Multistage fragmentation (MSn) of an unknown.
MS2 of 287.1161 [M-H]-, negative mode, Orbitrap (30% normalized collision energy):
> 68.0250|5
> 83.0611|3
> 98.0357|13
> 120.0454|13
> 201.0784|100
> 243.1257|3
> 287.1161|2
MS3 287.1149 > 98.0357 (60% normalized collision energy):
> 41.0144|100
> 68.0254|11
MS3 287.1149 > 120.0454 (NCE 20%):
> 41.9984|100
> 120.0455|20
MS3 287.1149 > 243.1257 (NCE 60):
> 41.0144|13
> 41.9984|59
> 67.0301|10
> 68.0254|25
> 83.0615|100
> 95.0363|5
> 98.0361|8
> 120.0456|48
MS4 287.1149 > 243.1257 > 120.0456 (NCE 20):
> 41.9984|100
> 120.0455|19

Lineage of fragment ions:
C14H15N4O3- -(C7H9N3O2)-> C7H6NO-
C14H15N4O3- -(CO2)-> C13H15N4O- -(C6H9N3)-> C7H6NO-
{"formula": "C14H16N4O3", "smiles": "CC(C)n1ncnc1CNC(=O)c1cccc(C(=O)O)c1"}
